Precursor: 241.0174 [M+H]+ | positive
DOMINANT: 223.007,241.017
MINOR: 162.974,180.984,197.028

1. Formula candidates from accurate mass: C10H6ClFN2O2 (-0.2 ppm), C5H3F3N4O4 (-2.1 ppm), C5H7Cl2FN6 (+3.3 ppm), C6H7F2N2O4P (-4.3 ppm); 14 CHNOPSFCl formulas within 5 ppm
2. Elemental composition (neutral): C10H6ClFN2O2
3. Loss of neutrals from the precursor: H2O (water) to 223.007
4. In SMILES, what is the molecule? O=C(O)c1cn[nH]c1-c1ccc(F)c(Cl)c1
5. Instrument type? Orbitrap ID-X
6. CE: NCE 20%
